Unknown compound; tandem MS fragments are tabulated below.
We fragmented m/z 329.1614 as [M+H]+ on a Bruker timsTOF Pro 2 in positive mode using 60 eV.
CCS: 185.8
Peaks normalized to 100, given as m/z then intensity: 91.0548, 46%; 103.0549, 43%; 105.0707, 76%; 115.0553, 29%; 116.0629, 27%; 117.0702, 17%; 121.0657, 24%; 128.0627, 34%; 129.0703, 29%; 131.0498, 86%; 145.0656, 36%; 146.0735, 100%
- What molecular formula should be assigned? C17H20N4O3
- Substance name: N-[1-(carbamoylmethyl)-1H-pyrazol-3-yl]-1-(3-methoxy-4-methylphenyl)cyclopropane-1-carboxamide
- SMILES: COc1cc(C2(C(=O)Nc3ccn(CC(N)=O)n3)CC2)ccc1C
